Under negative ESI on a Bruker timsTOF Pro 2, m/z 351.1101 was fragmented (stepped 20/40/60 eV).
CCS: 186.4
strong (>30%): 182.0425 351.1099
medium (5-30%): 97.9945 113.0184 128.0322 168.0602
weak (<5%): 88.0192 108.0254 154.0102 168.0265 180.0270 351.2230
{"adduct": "[M-H]-", "fragments": "182.0425 C9H6F2NO-; 128.0322 C6H4F2N-; 97.9945 C3H2N2S-", "formula": "C16H18F2N4OS", "groups": "amide; tertiary amine; aniline nitrogen; benzene ring; piperazine; thiazole; aryl fluoride", "name": "N-(3,4-difluorophenyl)-3-[4-(1,3-thiazol-2-yl)piperazin-1-yl]propanamide", "smiles": "O=C(CCN1CCN(c2nccs2)CC1)Nc1ccc(F)c(F)c1"}
